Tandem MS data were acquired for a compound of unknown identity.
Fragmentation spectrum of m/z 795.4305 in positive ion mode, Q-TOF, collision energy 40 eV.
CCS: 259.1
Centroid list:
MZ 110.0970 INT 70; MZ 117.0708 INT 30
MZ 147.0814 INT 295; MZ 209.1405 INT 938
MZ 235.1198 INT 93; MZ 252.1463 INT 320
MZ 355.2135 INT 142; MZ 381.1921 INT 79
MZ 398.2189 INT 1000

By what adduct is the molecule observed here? [2M+H]+
Give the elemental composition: C21H27N5O3
Identify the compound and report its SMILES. Cn1c(C2C(C3CC3)CCN2C(=O)NCc2ccc3c(c2)COCC3)n[nH]c1=O
